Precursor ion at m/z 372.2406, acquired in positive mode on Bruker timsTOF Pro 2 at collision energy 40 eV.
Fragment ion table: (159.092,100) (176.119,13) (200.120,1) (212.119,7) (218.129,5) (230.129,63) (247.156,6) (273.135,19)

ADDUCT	[M+H]+
FORMULA	C20H29N5O2
GROUPS	amide, urea, benzene ring, imidazole
SMILES	O=C(CCNC(=O)NC1CCCCC1)NCCCc1nc2ccccc2[nH]1
